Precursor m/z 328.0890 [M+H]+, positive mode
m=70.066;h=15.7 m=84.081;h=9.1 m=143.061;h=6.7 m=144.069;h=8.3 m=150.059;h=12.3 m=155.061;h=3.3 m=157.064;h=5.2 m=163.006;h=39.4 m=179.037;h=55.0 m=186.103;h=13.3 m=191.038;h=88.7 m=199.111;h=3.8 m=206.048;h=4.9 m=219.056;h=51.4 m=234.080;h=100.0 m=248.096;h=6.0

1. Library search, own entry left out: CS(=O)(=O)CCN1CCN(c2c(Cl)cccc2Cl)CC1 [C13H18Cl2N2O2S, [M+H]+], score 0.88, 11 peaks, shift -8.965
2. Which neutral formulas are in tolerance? C9H15F2N5O4S (+1.4 ppm), C12H17N5O2S2 (-2.0 ppm), C10H11F2N9S (-2.7 ppm), C14H18ClN3O2S (+2.7 ppm), C12H17F3NO4P (-9.2 ppm); 72 CHNOPSFCl formulas within 10 ppm
3. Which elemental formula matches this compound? C14H18ClN3O2S
4. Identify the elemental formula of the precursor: C14H19ClN3O2S+
5. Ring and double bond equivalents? 7
6. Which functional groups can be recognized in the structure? sulfone, tertiary amine, aniline nitrogen, nitrile, benzene ring, piperazine, aryl chloride
7. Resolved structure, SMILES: c1(Cl)cc(C#N)ccc1N1CCN(CCS(C)(=O)=O)CC1
8. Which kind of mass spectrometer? Bruker timsTOF Pro 2
9. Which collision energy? 40 eV
10. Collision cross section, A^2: 179.8
